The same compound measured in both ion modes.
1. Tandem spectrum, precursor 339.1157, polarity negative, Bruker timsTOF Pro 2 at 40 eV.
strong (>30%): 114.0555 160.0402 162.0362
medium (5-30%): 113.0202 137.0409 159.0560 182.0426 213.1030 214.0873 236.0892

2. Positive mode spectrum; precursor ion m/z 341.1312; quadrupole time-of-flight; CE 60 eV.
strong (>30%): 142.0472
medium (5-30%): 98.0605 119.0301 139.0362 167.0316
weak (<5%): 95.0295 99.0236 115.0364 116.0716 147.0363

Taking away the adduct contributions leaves 340.1230 from 339.1157 as [M-H]-; 340.1239 from 341.1312 as [M+H]+.
Q: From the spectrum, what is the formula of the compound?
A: C16H18F2N2O4
Q: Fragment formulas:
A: from the [M-H]- precursor, 236.0892 C13H12F2NO-, 182.0426 C9H6F2NO-, 162.0362 C9H5FNO-, 114.0555 C5H8NO2-, 113.0202 C6H3F2-
Q: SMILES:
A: CC(=O)NC(CC(=O)N1CCC(C(=O)O)C1)c1c(F)cccc1F
Q: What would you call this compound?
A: 1-[3-(2,6-difluorophenyl)-3-acetamidopropanoyl]pyrrolidine-3-carboxylic acid
